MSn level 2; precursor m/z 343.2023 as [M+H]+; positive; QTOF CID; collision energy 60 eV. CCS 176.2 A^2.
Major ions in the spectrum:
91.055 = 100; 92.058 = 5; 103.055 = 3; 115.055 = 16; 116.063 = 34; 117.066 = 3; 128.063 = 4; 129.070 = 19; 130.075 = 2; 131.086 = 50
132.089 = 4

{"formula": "C20H26N2O3", "smiles": "CC(=O)N1CCOC2CCN(C(=O)C3(c4ccccc4C)CC3)CC21"}
